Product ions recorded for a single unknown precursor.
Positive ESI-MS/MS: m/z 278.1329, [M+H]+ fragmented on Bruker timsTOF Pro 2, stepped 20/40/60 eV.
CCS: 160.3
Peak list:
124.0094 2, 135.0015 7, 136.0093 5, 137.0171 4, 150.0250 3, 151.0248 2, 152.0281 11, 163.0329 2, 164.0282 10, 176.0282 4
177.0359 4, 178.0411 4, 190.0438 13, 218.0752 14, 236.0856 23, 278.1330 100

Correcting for [M+H]+, the parent compound comes out at 278.1329 - 1.0073 = 277.1256 Da.
Of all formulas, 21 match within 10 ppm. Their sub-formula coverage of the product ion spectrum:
C8H18F3N3O4 +2.5 ppm, 67%
C14H19N3OS +2.7 ppm, 94%
C13H21ClFNO2 +4.1 ppm, 71%
C7H16FN9S +8.2 ppm, 58%
Fragment-based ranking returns C14H19N3OS; error = +2.7 ppm, RDBE = 7.
My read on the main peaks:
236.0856 C11H14N3OS+, loss of propene (C3H6)
218.0752 C11H12N3S+, loss of C3H8O
190.0438 C9H8N3S+, loss of C5H12O
164.0282 C7H6N3S+, loss of C7H14O
152.0281 C6H6N3S+, loss of C8H14O
136.0093 C6H4N2S+, loss of C8H16NO
135.0015 C6H3N2S+, loss of C8H17NO
Possible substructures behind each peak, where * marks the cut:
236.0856 *OC1CCCN(c2ncnc3sccc23)C1
218.0752 *C1CCCN(c2ncnc3sccc23)C1
152.0281 *N(*)c1ncnc2sccc12
136.0093 *c1ncnc2sccc12
The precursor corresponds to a C14H19N3OS species with structure CC(C)OC1CCCN(c2ncnc3sccc23)C1.
